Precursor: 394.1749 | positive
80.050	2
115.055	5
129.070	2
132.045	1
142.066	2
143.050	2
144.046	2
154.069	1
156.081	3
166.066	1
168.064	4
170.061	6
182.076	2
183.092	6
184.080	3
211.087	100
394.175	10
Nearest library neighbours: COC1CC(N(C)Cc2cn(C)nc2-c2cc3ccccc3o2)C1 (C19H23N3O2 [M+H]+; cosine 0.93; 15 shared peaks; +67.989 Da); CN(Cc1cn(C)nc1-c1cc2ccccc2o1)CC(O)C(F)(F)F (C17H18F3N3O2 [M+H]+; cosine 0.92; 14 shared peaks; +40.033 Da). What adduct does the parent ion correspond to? [M+H]+. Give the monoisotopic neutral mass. 393.1664. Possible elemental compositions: C20H22F3N3O2 (+3.1 ppm), C10H29ClFN9S2 (+4.2 ppm), C11H28FN5O7S (-4.4 ppm), C12H26F3N5O4S (+4.7 ppm); 101 CHNOPSFCl formulas within 10 ppm. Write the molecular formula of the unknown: C20H22F3N3O2. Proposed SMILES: Cn1cc(CN2CCCC(O)(C(F)(F)F)CC2)c(-c2cc3ccccc3o2)n1. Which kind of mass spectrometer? Bruker timsTOF Pro 2. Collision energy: 20/40/60 eV combined. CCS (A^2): 183.6.
